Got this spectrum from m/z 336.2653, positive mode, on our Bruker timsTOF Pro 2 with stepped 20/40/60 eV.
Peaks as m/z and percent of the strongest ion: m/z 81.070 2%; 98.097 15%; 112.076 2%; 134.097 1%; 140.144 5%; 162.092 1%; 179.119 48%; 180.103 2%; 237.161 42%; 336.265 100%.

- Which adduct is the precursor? [M+H]+
- Precursor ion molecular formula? C19H34N3O2+
- Annotate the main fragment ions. 237.161 C13H21N2O2+, 179.119 C10H15N2O+, 140.144 C9H18N+, 98.097 C6H12N+
- Looking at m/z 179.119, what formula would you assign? C10H15N2O+
- The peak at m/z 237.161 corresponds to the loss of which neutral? C6H13N
- Neutral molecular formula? C19H33N3O2
- What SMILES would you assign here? CC(C)(C)c1cnc(CCC(=O)NC(C)CN2CCCCCC2)o1
